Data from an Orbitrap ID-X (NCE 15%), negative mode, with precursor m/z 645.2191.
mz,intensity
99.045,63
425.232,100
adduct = [M+HCOO]-
formula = C31H36O12
fragments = 99.045 C5H7O2-
class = Pentacarboxylic acids and derivatives
smiles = C=C1C2(CCC(=O)OC2(C)C)CC(OC(=O)C(C)=CC)C2(C)C13OC14C(=O)OC(C)(C(=O)C12C(=O)OC4C)C3OC(C)=O
